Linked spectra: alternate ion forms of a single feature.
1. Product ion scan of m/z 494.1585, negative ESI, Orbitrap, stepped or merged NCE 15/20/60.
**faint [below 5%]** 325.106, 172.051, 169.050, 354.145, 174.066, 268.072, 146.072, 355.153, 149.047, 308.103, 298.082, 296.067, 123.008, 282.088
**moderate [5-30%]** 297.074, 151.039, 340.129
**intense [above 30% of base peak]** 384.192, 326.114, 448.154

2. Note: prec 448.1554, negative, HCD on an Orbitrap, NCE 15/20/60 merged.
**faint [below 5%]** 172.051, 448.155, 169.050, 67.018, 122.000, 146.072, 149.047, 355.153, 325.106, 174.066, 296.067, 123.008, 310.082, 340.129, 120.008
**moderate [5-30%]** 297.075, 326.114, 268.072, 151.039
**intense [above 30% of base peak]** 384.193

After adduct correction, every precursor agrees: 449.1603 from 494.1585 as [M+HCOO]-, 449.1627 from 448.1554 as [M-H]-.
What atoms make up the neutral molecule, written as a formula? C21H27N3O6S
Annotate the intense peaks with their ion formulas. from the [M-H]- precursor, 384.193 C21H26N3O4-
Tentative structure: CCOc1cc(C(=O)Nc2ccc3c(c2)N(C)S(=O)(=O)N3C)cc(OCC)c1OCC
